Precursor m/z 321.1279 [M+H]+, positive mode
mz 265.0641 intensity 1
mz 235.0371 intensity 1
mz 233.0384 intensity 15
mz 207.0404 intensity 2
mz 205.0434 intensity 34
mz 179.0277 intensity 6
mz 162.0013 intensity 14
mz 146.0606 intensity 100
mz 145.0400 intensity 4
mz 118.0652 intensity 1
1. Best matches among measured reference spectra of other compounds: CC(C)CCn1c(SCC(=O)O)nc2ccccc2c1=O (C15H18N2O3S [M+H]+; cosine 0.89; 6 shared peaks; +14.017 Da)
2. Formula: C16H20N2O3S
3. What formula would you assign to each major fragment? 233.0384 C11H9N2O2S+, 205.0434 C10H9N2OS+, 179.0277 C8H7N2OS+, 162.0013 C8H4NOS+, 145.0400 C8H5N2O+
4. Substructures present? ester; methoxy; thioether; benzene ring; pyrimidine
5. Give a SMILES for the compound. O=C(OC)C(C)Sc1nc2ccccc2c(=O)n1CC(C)C
6. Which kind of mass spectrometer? Bruker timsTOF Pro 2
7. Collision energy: 40 eV
8. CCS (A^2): 171.5
